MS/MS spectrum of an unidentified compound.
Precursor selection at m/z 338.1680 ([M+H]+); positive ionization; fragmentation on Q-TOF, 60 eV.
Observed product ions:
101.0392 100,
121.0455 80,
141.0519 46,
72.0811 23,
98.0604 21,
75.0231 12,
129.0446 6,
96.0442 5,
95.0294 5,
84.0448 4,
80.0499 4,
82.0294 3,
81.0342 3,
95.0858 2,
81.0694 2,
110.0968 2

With [M+H]+ as the ion type, we get M = 338.1680 - 1.0073 = 337.1607.
Of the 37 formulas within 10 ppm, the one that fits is C17H21F2N3O2 (+1.6 ppm, RDBE 8).
Going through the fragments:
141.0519 C8H7F2+, loss of C9H15N3O2
129.0446 C8H5N2+, loss of C9H17F2NO2
98.0604 C5H8NO+, loss of C12H14F2N2O
75.0231 C6H3+, loss of C11H19F2N3O2
72.0811 C4H10N+, loss of C13H12F2N2O2
The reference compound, C(Cc1cc(F)ccc1F)NC(=O)NCC1CC(=O)N(C2CC2)C1, has the formula C17H21F2N3O2.
